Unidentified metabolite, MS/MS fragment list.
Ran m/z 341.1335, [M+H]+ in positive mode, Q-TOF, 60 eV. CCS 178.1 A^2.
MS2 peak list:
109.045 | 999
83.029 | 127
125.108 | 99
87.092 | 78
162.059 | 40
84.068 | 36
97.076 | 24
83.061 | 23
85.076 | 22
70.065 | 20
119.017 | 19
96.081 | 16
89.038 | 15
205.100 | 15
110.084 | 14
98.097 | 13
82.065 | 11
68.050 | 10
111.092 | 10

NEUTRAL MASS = 340.1257
FORMULA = C16H21FN2O3S
RDBE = 7
SMILES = C1CC(N2CCN(C(=O)Cc3ccccc3F)CC2)CS1(=O)=O
